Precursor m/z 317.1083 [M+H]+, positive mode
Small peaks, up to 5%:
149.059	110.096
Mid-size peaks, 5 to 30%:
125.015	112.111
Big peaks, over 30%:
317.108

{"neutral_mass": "316.1012", "candidate_formulas": "C12H14F6N2O (0.0 ppm), C14H21ClN2O2S (-0.6 ppm), C7H21ClN8S2 (-2.8 ppm), C15H13F5N2 (+3.6 ppm), C9H15F3N4O5 (+5.0 ppm); 32 CHNOPSFCl formulas within 5 ppm", "formula": "C14H21ClN2O2S", "precursor_ion": "C14H22ClN2O2S+", "groups": "tertiary amine; sulfonamide; benzene ring; piperidine; aryl chloride", "smiles": "CN1CCC(CNS(=O)(=O)Cc2ccccc2Cl)CC1", "instrument": "Orbitrap ID-X", "collision_energy": "NCE 20"}
